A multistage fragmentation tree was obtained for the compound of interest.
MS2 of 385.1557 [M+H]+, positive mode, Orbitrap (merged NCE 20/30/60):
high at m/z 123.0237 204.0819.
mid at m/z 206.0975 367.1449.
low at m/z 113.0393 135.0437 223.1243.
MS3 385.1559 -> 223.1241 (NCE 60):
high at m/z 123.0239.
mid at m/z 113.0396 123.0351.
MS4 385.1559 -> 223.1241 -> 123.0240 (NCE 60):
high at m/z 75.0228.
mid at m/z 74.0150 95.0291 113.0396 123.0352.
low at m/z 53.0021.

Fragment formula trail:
C21H22FN2O4+ -(C9H6O3)-> C12H16FN2O+ -(C5H12N2)-> C7H4FO+
FORMULA	C21H21FN2O4
SMILES	O=C(Cc1cccc(C(=O)O)c1)NC1CCN(C(=O)c2ccccc2F)CC1
